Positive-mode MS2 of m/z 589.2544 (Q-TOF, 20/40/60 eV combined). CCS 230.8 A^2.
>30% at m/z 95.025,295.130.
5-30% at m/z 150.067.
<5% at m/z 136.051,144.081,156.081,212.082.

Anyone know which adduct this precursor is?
[2M+H]+
What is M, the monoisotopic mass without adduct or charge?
294.1229
Neutral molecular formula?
C15H14N6O
Key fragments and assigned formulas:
295.130 C15H15N6O+; 150.067 C7H8N3O+; 95.025 C4H3N2O+
Give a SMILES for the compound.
O=C(c1cc[nH]n1)N1CC(n2cc(-c3ccccc3)nn2)C1
Chemical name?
4-phenyl-1-[1-(1H-pyrazole-3-carbonyl)azetidin-3-yl]-1H-1,2,3-triazole
